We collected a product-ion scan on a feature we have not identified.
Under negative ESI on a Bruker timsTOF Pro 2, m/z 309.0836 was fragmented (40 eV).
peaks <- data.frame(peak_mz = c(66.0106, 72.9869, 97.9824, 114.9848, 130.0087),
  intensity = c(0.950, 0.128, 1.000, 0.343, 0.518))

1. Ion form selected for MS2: [M-H]-
2. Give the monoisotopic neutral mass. 310.0900
3. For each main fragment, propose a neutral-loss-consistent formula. 97.9824 C2N3S-; 72.9869 CHN2S-
4. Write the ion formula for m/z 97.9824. C2N3S-
5. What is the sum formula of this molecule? C13H15FN4O2S
6. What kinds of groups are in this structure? methoxy; urea; benzene ring; aryl fluoride
7. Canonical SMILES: COc1nnc(NC(=O)NC(C)(C)c2cccc(F)c2)s1
